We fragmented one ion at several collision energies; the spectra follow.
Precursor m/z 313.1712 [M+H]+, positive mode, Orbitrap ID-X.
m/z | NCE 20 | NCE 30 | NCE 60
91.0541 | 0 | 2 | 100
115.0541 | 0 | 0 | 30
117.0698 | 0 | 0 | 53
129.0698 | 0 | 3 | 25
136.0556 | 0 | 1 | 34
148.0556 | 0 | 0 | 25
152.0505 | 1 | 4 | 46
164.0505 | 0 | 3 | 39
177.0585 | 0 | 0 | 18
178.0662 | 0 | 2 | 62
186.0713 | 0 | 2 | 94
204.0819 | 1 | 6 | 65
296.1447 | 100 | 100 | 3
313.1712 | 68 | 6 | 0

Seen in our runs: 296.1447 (C19H19FNO+) tops the low-energy scan, 91.0541 (C7H7+) tops the high-energy scan.
{"formula": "C19H21FN2O", "smiles": "c1ccccc1CC1CCN(c2cccc(F)c2C(N)=O)CC1"}
